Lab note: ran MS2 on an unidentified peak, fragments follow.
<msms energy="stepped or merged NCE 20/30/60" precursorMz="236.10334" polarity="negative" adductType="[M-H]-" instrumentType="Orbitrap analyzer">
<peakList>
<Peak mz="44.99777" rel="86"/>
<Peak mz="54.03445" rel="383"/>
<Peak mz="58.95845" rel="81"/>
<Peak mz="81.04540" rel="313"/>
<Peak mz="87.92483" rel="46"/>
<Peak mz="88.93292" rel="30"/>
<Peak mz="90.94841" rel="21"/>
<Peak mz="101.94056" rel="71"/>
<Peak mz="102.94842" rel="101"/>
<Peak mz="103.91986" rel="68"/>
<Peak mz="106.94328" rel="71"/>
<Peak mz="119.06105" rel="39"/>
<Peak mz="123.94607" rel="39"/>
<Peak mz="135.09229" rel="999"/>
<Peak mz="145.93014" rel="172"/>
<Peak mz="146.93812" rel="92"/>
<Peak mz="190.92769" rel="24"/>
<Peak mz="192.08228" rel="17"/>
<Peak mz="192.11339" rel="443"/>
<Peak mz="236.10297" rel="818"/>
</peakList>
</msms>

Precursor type [M-H]-; M(neutral) = 236.10334 + 1.0073 = 237.1106 Da.
Filtering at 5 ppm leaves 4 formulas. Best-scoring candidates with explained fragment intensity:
C6H16ClN7O +0.6 ppm, 23%
C9H17F2N3S -2.1 ppm, 55%
C11H15N3O3 -3.1 ppm, 73%
Unlike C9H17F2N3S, C11H15N3O3 can explain m/z 192.11339, namely as C10H14N3O-.
Highest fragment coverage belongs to C11H15N3O3, which deviates by -3.1 ppm and has RDBE 6.
How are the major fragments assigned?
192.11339 C10H14N3O-, loss of carbon dioxide (CO2)
135.09229 C8H11N2-, loss of C3H3NO3
119.06105 C7H7N2-, loss of C4H7NO3
81.04540 C4H5N2-, loss of C7H9NO3
54.03445 C3H4N-, loss of C8H10N2O3
44.99777 CHO2-, loss of C10H13N3O
Substructure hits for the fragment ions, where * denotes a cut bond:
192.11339 *C1CCC(=O)N(C)C1c1ccnn1C
81.04540 *c1ccnn1C
Taken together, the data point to OC(=O)C1CCC(=O)N(C)C1c1ccnn1C (C11H15N3O3).
Can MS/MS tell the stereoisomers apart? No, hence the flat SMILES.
